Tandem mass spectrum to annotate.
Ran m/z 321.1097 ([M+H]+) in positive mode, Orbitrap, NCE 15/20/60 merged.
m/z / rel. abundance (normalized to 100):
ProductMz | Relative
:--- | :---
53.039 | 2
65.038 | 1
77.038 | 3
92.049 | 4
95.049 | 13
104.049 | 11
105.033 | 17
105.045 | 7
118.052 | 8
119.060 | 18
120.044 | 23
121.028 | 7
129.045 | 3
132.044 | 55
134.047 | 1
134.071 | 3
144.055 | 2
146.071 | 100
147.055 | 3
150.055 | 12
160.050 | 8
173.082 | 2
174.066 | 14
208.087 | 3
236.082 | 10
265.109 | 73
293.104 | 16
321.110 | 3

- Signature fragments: 77.038 = phenyl
- what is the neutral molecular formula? C16H12N6O2
- How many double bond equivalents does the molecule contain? 14
- Structural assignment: O=C(Cn1nnc2ccccc2c1=O)Nc1nc2ccccc2[nH]1
